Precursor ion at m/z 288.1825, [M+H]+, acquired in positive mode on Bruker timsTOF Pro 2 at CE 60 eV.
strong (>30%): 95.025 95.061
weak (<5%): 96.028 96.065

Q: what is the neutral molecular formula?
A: C15H21N5O
Q: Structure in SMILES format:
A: CN(Cc1nccn1C)C(=O)c1ccn(C2CCCC2)n1
Q: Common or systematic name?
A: 1-cyclopentyl-N-methyl-N-[(1-methyl-1H-imidazol-2-yl)methyl]-1H-pyrazole-3-carboxamide
